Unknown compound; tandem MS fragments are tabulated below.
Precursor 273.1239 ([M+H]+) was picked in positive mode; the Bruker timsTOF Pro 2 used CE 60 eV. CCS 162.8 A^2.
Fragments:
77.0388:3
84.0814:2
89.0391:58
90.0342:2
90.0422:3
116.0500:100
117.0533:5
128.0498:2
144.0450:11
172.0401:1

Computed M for [M+H]+: 273.1239 - 1.0073 = 272.1166
Within 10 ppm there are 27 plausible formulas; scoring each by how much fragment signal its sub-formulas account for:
C8H16N8OS -0.6 ppm, 99%
C15H16N2O3 +2.0 ppm, 100%
C8H13FN8O2 +7.6 ppm, 100%
Tied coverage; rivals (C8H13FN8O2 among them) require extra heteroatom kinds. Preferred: C15H16N2O3, +2.0 ppm, RDBE 9.
Annotated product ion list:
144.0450 C9H6NO+, loss of C6H11NO2
116.0500 C8H6N+, loss of C7H11NO3
77.0388 C6H5+, loss of C9H12N2O3; phenyl
Q: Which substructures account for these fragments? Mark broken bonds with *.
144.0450 *c1coc(-c2ccccc2)n1
77.0388 *c1ccccc1
Structure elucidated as O=C(c1coc(-c2ccccc2)n1)N1CCCC1CO; its formula is C15H16N2O3.
